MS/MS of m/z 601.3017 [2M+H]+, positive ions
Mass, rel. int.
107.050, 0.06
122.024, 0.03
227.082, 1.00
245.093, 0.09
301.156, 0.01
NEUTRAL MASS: 300.1474
FORMULA: C17H20N2O3
FRAGMENTS: 245.093 C13H13N2O3+; 227.082 C13H11N2O2+; 122.024 C6H4NO2+; 107.050 C7H7O+
RDBE: 9
GROUPS: amide; benzene ring; pyridine
SMILES: CC(C)(C)OCc1ccc(NC(=O)c2cc[nH]c(=O)c2)cc1
NAME: N-{4-[(tert-butoxy)methyl]phenyl}-2-oxo-1,2-dihydropyridine-4-carboxamide
INSTRUMENT: Bruker timsTOF Pro 2
COLLISION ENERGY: 40 eV
CCS: 192.5
